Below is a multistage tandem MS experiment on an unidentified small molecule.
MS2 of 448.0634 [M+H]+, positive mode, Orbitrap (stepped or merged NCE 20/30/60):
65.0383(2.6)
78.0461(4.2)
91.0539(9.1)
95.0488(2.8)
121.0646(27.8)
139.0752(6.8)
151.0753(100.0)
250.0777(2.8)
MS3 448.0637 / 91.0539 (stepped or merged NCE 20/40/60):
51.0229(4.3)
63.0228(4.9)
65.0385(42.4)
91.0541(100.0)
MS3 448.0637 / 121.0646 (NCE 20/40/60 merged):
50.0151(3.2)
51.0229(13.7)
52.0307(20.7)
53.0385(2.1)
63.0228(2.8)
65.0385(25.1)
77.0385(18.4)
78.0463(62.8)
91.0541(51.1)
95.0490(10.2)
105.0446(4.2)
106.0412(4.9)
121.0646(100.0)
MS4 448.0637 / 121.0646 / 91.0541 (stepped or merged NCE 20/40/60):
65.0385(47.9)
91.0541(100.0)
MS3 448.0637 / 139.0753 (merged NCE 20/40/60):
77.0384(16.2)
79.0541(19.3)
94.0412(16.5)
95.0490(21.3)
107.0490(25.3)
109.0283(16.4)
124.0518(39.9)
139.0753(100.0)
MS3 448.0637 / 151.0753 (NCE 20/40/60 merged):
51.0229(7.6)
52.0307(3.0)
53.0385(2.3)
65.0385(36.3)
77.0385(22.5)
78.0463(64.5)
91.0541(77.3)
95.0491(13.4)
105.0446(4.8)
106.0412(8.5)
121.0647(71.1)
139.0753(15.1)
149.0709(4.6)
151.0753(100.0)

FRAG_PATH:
C19H18N3O6S2+, minus C12H11N3O6S2 gives C7H7+
C19H18N3O6S2+, minus C11H9N3O5S2 gives C8H9O+, minus CH2O gives C7H7+
C19H18N3O6S2+, minus C11H7N3O4S2 gives C8H11O2+
C19H18N3O6S2+, minus C10H7N3O4S2 gives C9H11O2+
Question: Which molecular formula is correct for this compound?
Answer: C19H17N3O6S2
Question: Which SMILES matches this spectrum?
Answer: COc1ccc(CN(c2nccs2)S(=O)(=O)c2ccc3[nH]c(=O)oc3c2)c(OC)c1
